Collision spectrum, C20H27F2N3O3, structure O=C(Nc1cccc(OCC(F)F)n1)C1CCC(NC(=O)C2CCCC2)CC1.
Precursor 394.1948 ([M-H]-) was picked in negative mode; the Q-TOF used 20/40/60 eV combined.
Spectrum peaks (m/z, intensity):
```text
92.0141 (rel. int. 18) = C5H2NO-
105.0459 (rel. int. 6) = C6H5N2-
109.0406 (rel. int. 8) = C5H5N2O-
133.0409 (rel. int. 100) = C7H5N2O-
153.0471 (rel. int. 13) = C7H6FN2O-
173.0530 (rel. int. 87) = C7H7F2N2O-
354.1841 (rel. int. 7) = C20H24N3O3-
394.1956 (rel. int. 77) = C20H26F2N3O3-
```
